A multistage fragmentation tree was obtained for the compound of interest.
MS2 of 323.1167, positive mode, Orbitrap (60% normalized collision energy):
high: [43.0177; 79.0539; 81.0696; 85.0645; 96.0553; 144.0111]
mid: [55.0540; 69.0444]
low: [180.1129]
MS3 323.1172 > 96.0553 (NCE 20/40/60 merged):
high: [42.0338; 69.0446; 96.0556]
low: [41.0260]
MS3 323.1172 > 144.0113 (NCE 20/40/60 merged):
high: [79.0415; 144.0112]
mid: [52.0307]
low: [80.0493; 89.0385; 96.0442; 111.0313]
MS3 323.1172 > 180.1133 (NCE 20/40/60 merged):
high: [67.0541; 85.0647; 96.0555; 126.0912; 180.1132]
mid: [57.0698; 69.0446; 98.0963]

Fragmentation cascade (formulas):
C14H19N4O3S+ -(C10H13NO3S)-> C4H6N3+
C14H19N4O3S+ -(C9H13N3O)-> C5H6NO2S+
C14H19N4O3S+ -(C5H5NO2S)-> C9H14N3O+
Q: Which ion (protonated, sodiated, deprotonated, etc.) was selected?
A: [M+H]+
Q: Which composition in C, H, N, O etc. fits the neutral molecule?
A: C14H18N4O3S
Q: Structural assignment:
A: c1c(NS(=O)(=O)c2cccnc2)cnn1CC1CCCCO1
